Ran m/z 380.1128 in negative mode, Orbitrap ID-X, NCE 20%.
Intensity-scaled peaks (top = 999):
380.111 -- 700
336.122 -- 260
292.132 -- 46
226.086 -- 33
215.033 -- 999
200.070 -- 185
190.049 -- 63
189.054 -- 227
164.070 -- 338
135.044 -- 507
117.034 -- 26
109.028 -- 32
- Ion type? [M-H]-
- MONOISOTOPIC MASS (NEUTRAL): 381.1212
- Precursor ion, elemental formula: C21H18NO6-
- What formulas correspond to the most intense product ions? 215.033 C12H7O4-, 164.070 C9H10NO2-, 135.044 C8H7O2-
- Assign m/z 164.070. C9H10NO2-
- What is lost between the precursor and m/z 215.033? C9H11NO2
- Anyone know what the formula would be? C21H19NO6
- Unsaturation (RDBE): 13
- Class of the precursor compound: Organic acids and derivatives > Carboxylic acids and derivatives
- functional_groups: carboxylic acid; amide; phenol; benzene ring
- What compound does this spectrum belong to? EiM07-28439
- Structure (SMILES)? Cc1c(CC(=O)NC(Cc2ccccc2)C(=O)O)c(=O)oc2cc(O)ccc12
